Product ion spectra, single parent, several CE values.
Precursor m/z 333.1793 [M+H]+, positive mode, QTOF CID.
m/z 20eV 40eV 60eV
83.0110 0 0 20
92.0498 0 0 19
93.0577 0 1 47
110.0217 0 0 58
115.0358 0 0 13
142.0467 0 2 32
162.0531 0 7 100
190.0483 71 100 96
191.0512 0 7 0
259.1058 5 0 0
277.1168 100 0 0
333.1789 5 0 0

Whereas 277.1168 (C12H16F3N2O2+) is the most intense fragment under gentle conditions, 162.0531 (C7H7F3N+) prevails under harsh ones.
FRAGMENTS	277.1168 C12H16F3N2O2+; 190.0483 C8H7F3NO+; 162.0531 C7H7F3N+; 142.0467 C7H6F2N+; 93.0577 C6H7N+; 92.0498 C6H6N+; 83.0110 C2H2F3+
FORMULA	C16H23F3N2O2
SMILES	CC1(C)CC(NCc2ccc(OCC(F)(F)F)nc2)C(C)(C)O1
NAME	2,2,5,5-tetramethyl-N-{[6-(2,2,2-trifluoroethoxy)pyridin-3-yl]methyl}oxolan-3-amine
